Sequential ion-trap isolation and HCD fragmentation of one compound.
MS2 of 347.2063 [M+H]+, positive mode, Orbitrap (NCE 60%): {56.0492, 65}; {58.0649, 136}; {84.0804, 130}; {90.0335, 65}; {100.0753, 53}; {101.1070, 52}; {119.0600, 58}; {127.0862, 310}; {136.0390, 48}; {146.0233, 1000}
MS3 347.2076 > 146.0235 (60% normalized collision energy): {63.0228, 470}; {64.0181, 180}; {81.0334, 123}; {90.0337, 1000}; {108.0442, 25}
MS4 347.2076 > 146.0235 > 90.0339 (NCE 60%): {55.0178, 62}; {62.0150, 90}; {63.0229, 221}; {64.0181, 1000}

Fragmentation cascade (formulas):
C18H27N4O3+ -(C10H23N3O)-> C8H4NO2+ -(C2O2)-> C6H4N+
Provide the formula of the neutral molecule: C18H26N4O3
Compound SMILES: CC(=O)N1CCCN(C(=O)Nc2ccc(C(=O)NC(C)C)cc2)CC1
